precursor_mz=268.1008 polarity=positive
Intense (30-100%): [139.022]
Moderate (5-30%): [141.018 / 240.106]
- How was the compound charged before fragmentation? [M+H-NH3]+
- Enter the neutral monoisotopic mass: 284.1195
- Which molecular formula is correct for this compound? C13H20N2O3S
- Main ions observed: 240.106 C12H18NO2S+; 139.022 C7H7OS+
- Notes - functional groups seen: amide, methoxy, thiophene
- Compound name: 2-[1-(3-ethylthiophen-2-yl)-N-(2-methoxyethyl)formamido]propanamide
- Which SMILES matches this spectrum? NC(=O)C(C)N(CCOC)C(=O)c1sccc1CC
- Instrument: Bruker timsTOF Pro 2
- CE: 20 eV
- Collision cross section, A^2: 155.0
